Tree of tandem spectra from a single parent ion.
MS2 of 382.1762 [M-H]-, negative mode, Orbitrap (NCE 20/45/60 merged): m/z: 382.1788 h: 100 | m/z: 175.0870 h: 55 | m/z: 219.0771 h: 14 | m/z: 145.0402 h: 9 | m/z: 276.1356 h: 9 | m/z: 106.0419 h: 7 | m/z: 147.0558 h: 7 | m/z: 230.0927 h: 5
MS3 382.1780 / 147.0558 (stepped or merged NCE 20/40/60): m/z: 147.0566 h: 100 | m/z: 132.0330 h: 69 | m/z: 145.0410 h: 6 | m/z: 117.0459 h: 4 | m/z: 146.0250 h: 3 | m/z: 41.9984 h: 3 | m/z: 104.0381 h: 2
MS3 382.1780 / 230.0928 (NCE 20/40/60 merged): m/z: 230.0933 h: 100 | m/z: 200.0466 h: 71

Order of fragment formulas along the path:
C21H24N3O4-, minus C13H17NO3 gives C8H7N2O-
C21H24N3O4-, minus C9H12O2 gives C12H12N3O2-
formula: C21H25N3O4
smiles: COc1ccccc1CN(CCO)C(=O)c1ccc2c(c1)NC(=O)C(C)N2C
